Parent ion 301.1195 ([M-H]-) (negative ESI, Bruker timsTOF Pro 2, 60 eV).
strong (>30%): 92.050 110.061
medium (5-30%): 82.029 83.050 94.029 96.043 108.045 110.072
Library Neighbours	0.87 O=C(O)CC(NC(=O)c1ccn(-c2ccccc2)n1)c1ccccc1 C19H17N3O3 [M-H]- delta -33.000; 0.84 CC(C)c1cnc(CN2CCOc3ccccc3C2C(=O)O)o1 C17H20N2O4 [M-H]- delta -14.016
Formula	C16H18N2O4
Fragments	110.061 C6H8NO-, 108.045 C6H6NO-, 94.029 C5H4NO-, 92.050 C6H6N-, 82.029 C4H4NO-
Smiles	Cc1nc(CN2CCOc3ccccc3C2C(=O)O)oc1C
